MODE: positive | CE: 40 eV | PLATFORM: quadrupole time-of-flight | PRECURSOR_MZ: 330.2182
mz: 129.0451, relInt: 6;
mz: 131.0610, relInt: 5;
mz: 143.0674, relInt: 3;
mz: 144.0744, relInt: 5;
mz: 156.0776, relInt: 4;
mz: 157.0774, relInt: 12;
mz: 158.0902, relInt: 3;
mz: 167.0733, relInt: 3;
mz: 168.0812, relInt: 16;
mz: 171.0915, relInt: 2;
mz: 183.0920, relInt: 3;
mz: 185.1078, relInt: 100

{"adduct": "[M+H]+", "formula": "C19H27N3O2", "smiles": "COC1(CNC2CCCN(c3ccccc3C#N)C2)CCOCC1", "name": "2-(3-{[(4-methoxyoxan-4-yl)methyl]amino}piperidin-1-yl)benzonitrile"}
